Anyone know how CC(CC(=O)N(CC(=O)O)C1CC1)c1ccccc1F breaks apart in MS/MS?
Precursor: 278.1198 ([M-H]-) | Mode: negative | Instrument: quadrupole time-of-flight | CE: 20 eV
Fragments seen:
strong (>30%): 114.0556 [C5H8NO2-]
medium (5-30%): 163.0561 [C10H8FO-] 278.1194 [C15H17FNO3-]
weak (<5%): 214.1242 [C14H16NO-]
Ion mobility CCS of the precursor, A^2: 166.1
